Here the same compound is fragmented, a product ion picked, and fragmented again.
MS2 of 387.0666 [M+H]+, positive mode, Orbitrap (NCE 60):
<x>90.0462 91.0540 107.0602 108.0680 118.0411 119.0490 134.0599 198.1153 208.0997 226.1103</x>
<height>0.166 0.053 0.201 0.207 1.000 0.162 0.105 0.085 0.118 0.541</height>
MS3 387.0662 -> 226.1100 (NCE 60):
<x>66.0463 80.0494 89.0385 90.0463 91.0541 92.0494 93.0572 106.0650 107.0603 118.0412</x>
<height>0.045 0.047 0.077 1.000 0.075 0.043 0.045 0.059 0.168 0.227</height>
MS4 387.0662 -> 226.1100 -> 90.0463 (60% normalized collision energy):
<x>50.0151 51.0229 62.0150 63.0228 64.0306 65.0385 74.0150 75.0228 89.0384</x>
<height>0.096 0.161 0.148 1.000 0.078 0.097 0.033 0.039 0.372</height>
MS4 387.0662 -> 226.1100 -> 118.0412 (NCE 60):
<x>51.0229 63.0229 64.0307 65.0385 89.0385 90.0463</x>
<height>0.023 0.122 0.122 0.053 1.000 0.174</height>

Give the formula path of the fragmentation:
C20H17Cl2N2O2+ -(C6H3Cl2O)-> C14H14N2O+ -(C7H8N2O)-> C7H6+
C20H17Cl2N2O2+ -(C6H3Cl2O)-> C14H14N2O+ -(C6H8N2)-> C8H6O+
formula: C20H16Cl2N2O2
smiles: O=C(NCc1ccccn1)c1ccc(COc2cc(Cl)ccc2Cl)cc1
